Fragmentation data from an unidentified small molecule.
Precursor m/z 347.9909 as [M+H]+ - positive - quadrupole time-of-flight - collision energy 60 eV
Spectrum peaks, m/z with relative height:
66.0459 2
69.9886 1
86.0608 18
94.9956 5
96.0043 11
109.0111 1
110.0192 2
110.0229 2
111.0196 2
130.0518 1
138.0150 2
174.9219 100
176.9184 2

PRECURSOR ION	C12H15BrNO4S+
FRAGMENTS	174.9219 C5H4BrS+; 96.0043 C5H4S+; 94.9956 C5H3S+; 86.0608 C4H8NO+
FORMULA	C12H14BrNO4S
SMILES	O=C(O)C1CN(C(=O)CCc2cc(Br)cs2)CCO1
